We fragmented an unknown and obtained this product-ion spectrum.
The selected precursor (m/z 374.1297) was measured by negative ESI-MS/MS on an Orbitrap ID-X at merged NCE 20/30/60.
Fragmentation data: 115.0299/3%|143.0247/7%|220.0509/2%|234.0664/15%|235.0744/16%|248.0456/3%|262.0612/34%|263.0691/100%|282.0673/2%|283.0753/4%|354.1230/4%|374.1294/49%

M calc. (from [M-H]-): 374.1297 + 1.0073 = 375.1370 Da
Got 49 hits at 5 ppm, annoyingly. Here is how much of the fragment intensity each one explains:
C12H16F3N9O2 -2.5 ppm, 100%
C12H22ClN9OS +3.5 ppm, 95%
C22H18FN3O2 -3.5 ppm, 100%
C13H20F2N7O2P -3.8 ppm, 99%
C11H22N9O2PS +4.0 ppm, 95%
While C22H18FN3O2 and C12H16F3N9O2 explain an equal share of the peaks, the assignment goes to C22H18FN3O2 (-3.5 ppm, RDBE 15).
Fragment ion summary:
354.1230 C22H16N3O2-, loss of hydrogen fluoride (FH)
263.0691 C15H9N3O2-, loss of C7H8F
262.0612 C15H8N3O2-, loss of C7H9F
234.0664 C14H8N3O-, loss of C8H9FO
143.0247 C8H3N2O-, loss of C14H14FNO
Substructure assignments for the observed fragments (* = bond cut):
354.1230 *c1cc(C)c(O)cc1Nc1ncnc2cc(OCc3ccccc3)ccc12
263.0691 *Oc1ccc2c(Nc3cc(O)c(C)cc3*)ncnc2c1
262.0612 *Oc1ccc2c(Nc3cc(O)c(C)cc3*)ncnc2c1
143.0247 *Oc1ccc2c(*)ncnc2c1
These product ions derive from Cc1cc(F)c(Nc2ncnc3cc(OCc4ccccc4)ccc23)cc1O, molecular formula C22H18FN3O2.
Other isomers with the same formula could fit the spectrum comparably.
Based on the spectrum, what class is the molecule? Diazanaphthalenes / Benzodiazines
